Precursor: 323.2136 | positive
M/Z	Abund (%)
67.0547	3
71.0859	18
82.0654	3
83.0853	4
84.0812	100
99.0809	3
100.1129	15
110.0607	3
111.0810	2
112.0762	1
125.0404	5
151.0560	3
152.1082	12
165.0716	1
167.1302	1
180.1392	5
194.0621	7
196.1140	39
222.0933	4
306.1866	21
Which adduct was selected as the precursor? [M+H]+
Which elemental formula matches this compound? C18H27FN2O2
Peak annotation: 306.1866 C18H25FNO2+, 196.1140 C11H15FNO+, 100.1129 C6H14N+, 84.0812 C5H10N+, 71.0859 C5H11+
Neutral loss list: H3N (ammonia) to 306.1866
What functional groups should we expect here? amide, primary amine, benzene ring, piperidine, aryl fluoride
Proposed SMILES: CCC(CC)(CN)C(=O)N1CCC(Oc2ccc(F)cc2)CC1
Annotated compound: 2-(aminomethyl)-2-ethyl-1-[4-(4-fluorophenoxy)piperidin-1-yl]butan-1-one
Instrument: Bruker timsTOF Pro 2
Energy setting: 40 eV
Collision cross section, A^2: 182.4
